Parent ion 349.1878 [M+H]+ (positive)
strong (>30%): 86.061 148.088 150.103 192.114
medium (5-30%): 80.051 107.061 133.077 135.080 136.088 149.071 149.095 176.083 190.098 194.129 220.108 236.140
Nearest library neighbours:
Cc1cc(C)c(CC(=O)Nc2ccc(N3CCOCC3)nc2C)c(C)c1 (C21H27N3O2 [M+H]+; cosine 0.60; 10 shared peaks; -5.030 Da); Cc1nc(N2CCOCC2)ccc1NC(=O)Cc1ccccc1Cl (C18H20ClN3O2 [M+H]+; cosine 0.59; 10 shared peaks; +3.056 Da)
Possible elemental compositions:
C10H21F5N8 (-1.2 ppm), C17H24N4O4 (+2.2 ppm), C17H24F4N2O (-5.6 ppm), C14H25F5N2O2 (-8.9 ppm), C13H26FN6O2P (-9.7 ppm); 39 CHNOPSFCl formulas within 10 ppm
What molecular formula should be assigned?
C17H24N4O4
What's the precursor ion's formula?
C17H25N4O4+
Total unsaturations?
8
Which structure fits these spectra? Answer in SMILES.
CC(=O)N1CCOCC1C(=O)Nc1ccc(N2CCOCC2)nc1C
Which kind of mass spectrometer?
Bruker timsTOF Pro 2
Energy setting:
60 eV
Collision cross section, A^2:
188.6
